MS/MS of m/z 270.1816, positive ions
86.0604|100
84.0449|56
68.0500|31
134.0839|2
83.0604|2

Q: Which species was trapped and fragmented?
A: [M+H]+
Q: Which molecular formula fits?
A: C13H23N3O3
Q: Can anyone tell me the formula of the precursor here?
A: C13H24N3O3+
Q: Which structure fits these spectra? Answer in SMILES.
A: CC(C)(C)N1CC(NC(=O)C2CC(O)CN2)CC1=O
Q: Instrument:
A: Bruker timsTOF Pro 2
Q: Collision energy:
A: 60 eV
Q: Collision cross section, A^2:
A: 164.3
